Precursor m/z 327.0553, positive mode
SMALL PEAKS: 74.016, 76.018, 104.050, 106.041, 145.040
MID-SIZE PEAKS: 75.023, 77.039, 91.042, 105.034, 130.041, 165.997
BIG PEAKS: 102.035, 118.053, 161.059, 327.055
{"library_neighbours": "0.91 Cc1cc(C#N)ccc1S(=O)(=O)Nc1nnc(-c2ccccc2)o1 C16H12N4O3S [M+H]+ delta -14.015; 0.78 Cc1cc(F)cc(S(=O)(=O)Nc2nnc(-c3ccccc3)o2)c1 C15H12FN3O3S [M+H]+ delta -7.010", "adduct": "[M+H]+", "neutral_mass": "326.0474", "formula": "C15H10N4O3S", "smiles": "N#Cc1cccc(S(=O)(=O)Nc2nnc(-c3ccccc3)o2)c1", "instrument": "Bruker timsTOF Pro 2", "collision_energy": "20/40/60 eV combined", "ccs": "178.2"}
